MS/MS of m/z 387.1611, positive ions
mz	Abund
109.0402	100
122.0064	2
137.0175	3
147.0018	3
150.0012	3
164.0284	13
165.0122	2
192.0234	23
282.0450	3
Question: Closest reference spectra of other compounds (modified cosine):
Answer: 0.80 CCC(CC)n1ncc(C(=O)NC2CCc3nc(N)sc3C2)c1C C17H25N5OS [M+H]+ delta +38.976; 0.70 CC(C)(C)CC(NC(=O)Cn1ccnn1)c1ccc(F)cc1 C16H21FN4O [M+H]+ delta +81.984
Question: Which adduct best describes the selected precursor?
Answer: [M+H]+
Question: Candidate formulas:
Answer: C20H25F3O2S (+2.8 ppm), C18H22N6O2S (+3.4 ppm), C22H26O4S (-3.5 ppm), C17H27Cl2F3N2 (+9.0 ppm), C19H31O2PS2 (+9.1 ppm); 115 CHNOPSFCl formulas within 10 ppm
Question: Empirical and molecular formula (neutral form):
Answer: C18H22N6O2S
Question: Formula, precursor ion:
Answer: C18H23N6O2S+
Question: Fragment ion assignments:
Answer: 192.0234 C8H6N3OS+; 164.0284 C7H6N3S+; 109.0402 C5H5N2O+
Question: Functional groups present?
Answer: amide, pyrazole, thiazole
Question: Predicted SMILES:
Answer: CCC(CC)n1nc(C)cc1C(=O)Nc1nc(-c2c[nH]c(C(N)=O)c2)cs1
Question: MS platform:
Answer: Bruker timsTOF Pro 2
Question: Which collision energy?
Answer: 60 eV
Question: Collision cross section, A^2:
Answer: 203.6
